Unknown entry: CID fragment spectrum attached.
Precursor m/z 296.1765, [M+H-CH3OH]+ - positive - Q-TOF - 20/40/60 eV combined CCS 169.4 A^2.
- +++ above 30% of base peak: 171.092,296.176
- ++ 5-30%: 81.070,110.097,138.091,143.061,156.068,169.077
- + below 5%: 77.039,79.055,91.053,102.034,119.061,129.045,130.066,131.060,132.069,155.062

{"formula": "C19H25N3O2", "smiles": "COC(=O)C1CCC(NCc2nc3ccccc3n2C2CC2)CC1"}
